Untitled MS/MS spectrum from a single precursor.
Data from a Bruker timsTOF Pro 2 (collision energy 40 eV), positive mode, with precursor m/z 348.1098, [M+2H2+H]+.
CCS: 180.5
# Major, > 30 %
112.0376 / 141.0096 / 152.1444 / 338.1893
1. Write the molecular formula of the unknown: C15H13ClF3N3O
2. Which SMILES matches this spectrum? FC(F)(F)Cn1cc(NCC2=Cc3cc(Cl)ccc3OC2)cn1
3. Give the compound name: N-[(6-chloro-2H-chromen-3-yl)methyl]-1-(2,2,2-trifluoroethyl)-1H-pyrazol-4-amine
